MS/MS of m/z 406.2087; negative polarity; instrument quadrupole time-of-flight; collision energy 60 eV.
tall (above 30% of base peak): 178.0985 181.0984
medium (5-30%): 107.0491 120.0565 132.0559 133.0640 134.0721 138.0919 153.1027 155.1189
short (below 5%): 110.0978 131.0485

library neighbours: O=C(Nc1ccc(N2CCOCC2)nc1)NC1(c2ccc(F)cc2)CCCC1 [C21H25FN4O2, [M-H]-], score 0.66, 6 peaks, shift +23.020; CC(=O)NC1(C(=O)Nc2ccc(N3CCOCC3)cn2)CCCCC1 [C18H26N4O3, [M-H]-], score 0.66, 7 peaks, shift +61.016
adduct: [M+HCOO]-
formula: C18H27N5O3
rdbe: 8
smiles: NC(=O)C1CCCCCC1NC(=O)Nc1ccc(N2CCOCC2)nc1
